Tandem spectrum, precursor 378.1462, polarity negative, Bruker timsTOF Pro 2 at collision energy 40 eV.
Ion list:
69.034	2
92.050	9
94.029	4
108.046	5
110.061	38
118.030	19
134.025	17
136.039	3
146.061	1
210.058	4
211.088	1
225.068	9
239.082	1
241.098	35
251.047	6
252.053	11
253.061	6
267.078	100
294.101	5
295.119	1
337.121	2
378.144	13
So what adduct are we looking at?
[M-H]-
What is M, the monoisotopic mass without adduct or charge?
379.1532
Which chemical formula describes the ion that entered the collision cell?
C21H20N3O4-
Determine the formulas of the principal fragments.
267.078 C15H11N2O3-; 241.098 C14H13N2O2-; 134.025 C7H4NO2-; 118.030 C7H4NO-; 110.061 C6H8NO-
Assignment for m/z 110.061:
C6H8NO-
Anyone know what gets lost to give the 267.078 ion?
C6H9NO
Empirical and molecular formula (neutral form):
C21H21N3O4
What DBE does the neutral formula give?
13
What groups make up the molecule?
amide, methoxy, benzene ring
Annotated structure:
COc1cccc(NC(=O)c2cccc(NC(=O)Cc3c(C)noc3C)c2)c1
